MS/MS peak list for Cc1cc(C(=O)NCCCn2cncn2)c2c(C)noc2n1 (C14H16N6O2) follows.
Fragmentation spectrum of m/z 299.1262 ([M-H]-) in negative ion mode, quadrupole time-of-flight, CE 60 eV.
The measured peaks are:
- 68.026   100 (C2H2N3-)
- 65.004   64 (C4HO-)
- 106.030   28
- 107.038   16
- 95.035   3
CCS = 170.1
